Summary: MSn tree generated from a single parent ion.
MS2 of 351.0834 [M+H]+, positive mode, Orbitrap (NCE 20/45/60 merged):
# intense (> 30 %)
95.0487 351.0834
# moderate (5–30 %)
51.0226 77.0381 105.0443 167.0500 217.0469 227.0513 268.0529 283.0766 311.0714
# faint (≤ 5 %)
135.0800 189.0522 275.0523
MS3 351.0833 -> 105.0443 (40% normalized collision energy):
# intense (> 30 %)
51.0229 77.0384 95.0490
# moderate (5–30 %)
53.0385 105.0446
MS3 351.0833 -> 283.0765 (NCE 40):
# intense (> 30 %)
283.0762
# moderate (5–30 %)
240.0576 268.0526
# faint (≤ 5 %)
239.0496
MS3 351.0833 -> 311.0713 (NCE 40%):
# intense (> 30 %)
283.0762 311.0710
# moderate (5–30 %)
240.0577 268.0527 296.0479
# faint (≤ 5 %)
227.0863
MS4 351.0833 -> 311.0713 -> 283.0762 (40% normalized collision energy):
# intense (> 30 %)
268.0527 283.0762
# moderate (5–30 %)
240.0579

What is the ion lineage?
C18H14F3O4+ -(CH2F2O)-> C17H12FO3+
C18H14F3O4+ -(F2H2)-> C18H12FO4+ -(CO)-> C17H12FO3+
Chemical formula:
C18H13F3O4
Resolved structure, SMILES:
COc1cc(C)c2c(=O)c(Oc3ccccc3)c(C(F)(F)F)oc2c1
